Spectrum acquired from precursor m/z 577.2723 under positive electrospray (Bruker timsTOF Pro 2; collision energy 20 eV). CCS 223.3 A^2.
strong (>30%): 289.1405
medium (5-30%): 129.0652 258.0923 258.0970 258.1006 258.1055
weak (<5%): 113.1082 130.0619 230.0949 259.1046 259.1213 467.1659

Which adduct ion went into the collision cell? [2M+H]+
Candidate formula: C13H16N6O2
For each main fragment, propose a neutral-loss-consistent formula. 289.1405 C13H17N6O2+; 129.0652 C5H9N2O2+
Proposed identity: 3-methyl-1-{3-[5-(2-methylphenyl)-2H-1,2,3,4-tetrazol-2-yl]propanoyl}urea
What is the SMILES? CNC(=O)NC(=O)CCn1nnc(-c2ccccc2C)n1
